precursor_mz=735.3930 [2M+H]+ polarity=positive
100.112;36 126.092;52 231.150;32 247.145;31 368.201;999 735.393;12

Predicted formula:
C18H29N3O3S
SMILES:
CCN(CC)S(=O)(=O)c1ccc(CNC(=O)N2CCCCCC2)cc1
Which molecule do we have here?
N-{[4-(diethylsulfamoyl)phenyl]methyl}azepane-1-carboxamide
Instrument:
Bruker timsTOF Pro 2
Energy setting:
stepped 20/40/60 eV
CCS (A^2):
266.1
